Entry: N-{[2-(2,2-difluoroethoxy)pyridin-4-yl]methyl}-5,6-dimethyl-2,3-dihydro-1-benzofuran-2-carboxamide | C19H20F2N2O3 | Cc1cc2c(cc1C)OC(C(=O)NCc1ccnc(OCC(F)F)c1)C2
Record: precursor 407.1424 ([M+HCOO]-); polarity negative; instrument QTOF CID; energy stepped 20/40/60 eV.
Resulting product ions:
# tall (over 30%)
175.076	361.137
# medium (5 to 30%)
147.080	158.041
# short (up to 5%)
93.022	121.065	145.065	318.128	318.135
CCS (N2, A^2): 205.2
